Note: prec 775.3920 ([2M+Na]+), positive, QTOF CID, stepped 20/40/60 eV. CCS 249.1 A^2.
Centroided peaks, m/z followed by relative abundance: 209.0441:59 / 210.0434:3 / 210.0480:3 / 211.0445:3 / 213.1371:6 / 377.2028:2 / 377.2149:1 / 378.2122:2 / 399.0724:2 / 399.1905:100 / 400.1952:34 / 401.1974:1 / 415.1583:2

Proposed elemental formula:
C21H24N6O
Identify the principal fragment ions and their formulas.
399.1905 C21H24N6NaO+, 213.1371 C12H18N2Na+, 209.0441 C9H6N4NaO+
Which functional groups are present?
aniline nitrogen; urea; benzene ring; pyridine; pyrazole
Annotated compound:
3-ethyl-1-methyl-N-[2-(1H-pyrazol-1-yl)pyridin-3-yl]-2,3,4,5-tetrahydro-1H-1,4-benzodiazepine-4-carboxamide
Suggested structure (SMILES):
CCC1CN(C)c2ccccc2CN1C(=O)Nc1cccnc1-n1cccn1
